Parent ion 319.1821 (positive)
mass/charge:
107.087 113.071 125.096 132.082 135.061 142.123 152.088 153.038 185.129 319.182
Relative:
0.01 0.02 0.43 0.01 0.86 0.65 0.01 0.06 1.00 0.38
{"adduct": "[M+H]+", "candidate_formulas": "C18H23FN2O2 (+1.5 ppm), C15H27ClF4 (+3.4 ppm), C16H22F4N2 (+9.2 ppm); 25 CHNOPSFCl formulas within 10 ppm", "formula": "C18H23FN2O2", "fragments": "185.129 C9H17N2O2+; 142.123 C8H16NO+; 135.061 C9H8F+; 125.096 C8H13O+", "smiles": "C1(NC(=O)NC2CCc3cc(F)ccc32)C2CCOC2C1(C)C", "instrument": "Bruker timsTOF Pro 2", "collision_energy": "20 eV", "ccs": "172.8"}
